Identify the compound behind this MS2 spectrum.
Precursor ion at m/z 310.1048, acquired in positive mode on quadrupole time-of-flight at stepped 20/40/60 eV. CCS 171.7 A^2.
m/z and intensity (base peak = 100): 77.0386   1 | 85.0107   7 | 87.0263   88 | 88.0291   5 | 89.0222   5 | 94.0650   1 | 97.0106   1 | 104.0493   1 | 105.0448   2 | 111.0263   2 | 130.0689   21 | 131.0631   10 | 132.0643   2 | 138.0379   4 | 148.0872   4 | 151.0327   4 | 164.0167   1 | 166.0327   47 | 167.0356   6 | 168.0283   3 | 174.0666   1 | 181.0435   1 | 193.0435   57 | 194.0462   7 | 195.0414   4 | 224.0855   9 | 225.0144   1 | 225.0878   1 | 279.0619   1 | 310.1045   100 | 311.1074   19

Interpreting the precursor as [M+H]+ gives M = 310.1048 - 1.0073, i.e. 309.0975 Da.
Considering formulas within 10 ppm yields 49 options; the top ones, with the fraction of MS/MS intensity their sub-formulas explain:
C14H19N3OS2 +1.8 ppm, 84%
C9H14F3N7S -2.7 ppm, 83%
C12H21FNO3PS +3.7 ppm, 84%
Peak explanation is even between C14H19N3OS2 and C12H21FNO3PS. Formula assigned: C14H19N3OS2 (+1.8 ppm, RDBE 7).
Product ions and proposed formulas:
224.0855 C10H14N3OS+, loss of C4H6S
193.0435 C9H9N2OS+, loss of C5H11NS
151.0327 C7H7N2S+, loss of C7H13NOS
130.0689 C6H12NS+, loss of C8H8N2OS
87.0263 C4H7S+, loss of C10H13N3OS
85.0107 C4H5S+, loss of C10H15N3OS
Matched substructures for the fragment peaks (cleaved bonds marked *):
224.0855 *N(C)Cc1nc2sc(C)c(C)c2c(=O)[nH]1
193.0435 *Cc1nc2sc(C)c(C)c2c(=O)[nH]1
130.0689 *CN(C)C1CCSC1
87.0263 *C1CCSC1
Formula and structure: C14H19N3OS2; Cc1sc2nc(CN(C)C3CCSC3)[nH]c(=O)c2c1C
